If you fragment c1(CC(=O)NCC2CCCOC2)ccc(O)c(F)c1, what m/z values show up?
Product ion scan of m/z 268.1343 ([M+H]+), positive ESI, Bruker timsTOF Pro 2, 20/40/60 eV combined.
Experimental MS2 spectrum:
strong (>30%): 116.1074 125.0402 268.1348
medium (5-30%): 77.0387 81.0700 99.0809 105.0340
weak (<5%): 79.0543 154.0666 170.0614
CCS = 162.9
